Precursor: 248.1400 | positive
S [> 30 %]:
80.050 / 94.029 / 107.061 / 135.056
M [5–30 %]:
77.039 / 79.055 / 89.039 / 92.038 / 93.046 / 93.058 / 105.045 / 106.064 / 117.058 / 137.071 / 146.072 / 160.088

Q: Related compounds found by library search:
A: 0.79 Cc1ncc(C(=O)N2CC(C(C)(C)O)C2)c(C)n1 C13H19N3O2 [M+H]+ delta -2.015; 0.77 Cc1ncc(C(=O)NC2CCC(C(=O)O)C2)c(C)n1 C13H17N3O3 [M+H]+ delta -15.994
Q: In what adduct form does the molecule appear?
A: [M+H]+
Q: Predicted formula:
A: C13H17N3O2
Q: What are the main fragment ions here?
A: 107.061 C6H7N2+; 94.029 C5H4NO+; 80.050 C5H6N+
Q: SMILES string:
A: Cc1ncc(C(=O)N(C2CC2)C2COC2)c(C)n1
Q: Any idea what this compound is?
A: N-cyclopropyl-2,4-dimethyl-N-(oxetan-3-yl)pyrimidine-5-carboxamide
Q: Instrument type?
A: Bruker timsTOF Pro 2
Q: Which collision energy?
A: 60 eV
Q: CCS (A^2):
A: 158.9
